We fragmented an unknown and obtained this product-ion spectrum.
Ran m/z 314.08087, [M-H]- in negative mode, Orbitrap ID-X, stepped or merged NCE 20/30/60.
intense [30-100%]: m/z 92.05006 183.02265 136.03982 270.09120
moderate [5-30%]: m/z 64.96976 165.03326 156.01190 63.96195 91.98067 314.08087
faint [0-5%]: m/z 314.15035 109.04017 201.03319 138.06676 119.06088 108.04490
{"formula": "C12H17N3O5S", "groups": "carboxylic acid; sulfonamide; pyridine; morpholine", "smiles": "O=C(O)c1cccc(CCNS(=O)(=O)N2CCOCC2)n1"}
